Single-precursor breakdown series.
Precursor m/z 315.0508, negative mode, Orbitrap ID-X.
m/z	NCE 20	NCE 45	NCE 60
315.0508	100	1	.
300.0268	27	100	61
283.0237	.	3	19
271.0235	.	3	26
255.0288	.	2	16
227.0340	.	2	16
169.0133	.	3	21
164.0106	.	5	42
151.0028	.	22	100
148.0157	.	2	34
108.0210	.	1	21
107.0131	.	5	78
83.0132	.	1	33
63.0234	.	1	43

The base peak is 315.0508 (C16H11O7-) when the collision energy is low and 151.0028 (C7H3O4-) when it is high.
ADDUCT: [M-H]-
FRAGMENTS: 300.0268 C15H8O7-; 283.0237 C15H7O6-; 271.0235 C14H7O6-; 255.0288 C14H7O5-; 164.0106 C8H4O4-; 151.0028 C7H3O4-; 148.0157 C8H4O3-; 108.0210 C6H4O2-
FORMULA: C16H12O7
NP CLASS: Shikimates and Phenylpropanoids; Flavonoids; Flavonols
SMILES: COc1ccc(-c2oc3cc(O)cc(O)c3c(=O)c2O)cc1O
NAME: Tamarixetin
